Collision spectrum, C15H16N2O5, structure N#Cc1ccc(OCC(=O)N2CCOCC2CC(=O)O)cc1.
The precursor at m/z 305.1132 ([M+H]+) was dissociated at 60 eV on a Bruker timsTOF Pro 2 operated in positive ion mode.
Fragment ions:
SHORT (0-5%): [75.0113, 92.0504 [C6H6N+], 115.0552]
MEDIUM (5-30%): [85.0520 [C4H7NO+], 86.0597 [C4H8NO+], 98.0615 [C5H8NO+], 104.0499 [C7H6N+], 120.0455 [C7H6NO+], 130.0402, 132.0429]
TALL (30-100%): [102.0342 [C7H4N+]]
